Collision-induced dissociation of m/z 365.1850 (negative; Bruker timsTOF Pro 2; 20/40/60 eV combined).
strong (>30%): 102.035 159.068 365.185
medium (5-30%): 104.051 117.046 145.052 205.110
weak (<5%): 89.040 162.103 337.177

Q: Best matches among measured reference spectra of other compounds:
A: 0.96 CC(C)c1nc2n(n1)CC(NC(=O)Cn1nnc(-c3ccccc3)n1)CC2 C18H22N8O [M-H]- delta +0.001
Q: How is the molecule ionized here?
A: [M-H]-
Q: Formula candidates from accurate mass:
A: C15H31FN4OS2 (-0.2 ppm), C18H22N8O (+1.7 ppm), C17H27ClN6O (-3.3 ppm), C20H28F2N2S (-5.1 ppm); 49 CHNOPSFCl formulas within 10 ppm
Q: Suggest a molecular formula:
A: C18H22N8O
Q: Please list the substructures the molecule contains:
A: amide, benzene ring
Q: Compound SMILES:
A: CC(C)c1nnc2n1CC(NC(=O)Cn1nnc(-c3ccccc3)n1)CC2
